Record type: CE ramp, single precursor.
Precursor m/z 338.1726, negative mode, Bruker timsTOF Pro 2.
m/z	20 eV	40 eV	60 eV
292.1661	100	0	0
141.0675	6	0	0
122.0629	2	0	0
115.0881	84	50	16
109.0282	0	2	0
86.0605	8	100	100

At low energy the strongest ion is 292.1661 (C15H22N3O3-), but at high energy 86.0605 (C4H8NO-) outgrows it.
{"adduct": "[M+HCOO]-", "fragments": "292.1661 C15H22N3O3-; 115.0881 C5H11N2O-; 86.0605 C4H8NO-", "formula": "C15H23N3O3", "smiles": "CCOc1ccccc1CNC(=O)NCC(C)(C)C(N)=O"}
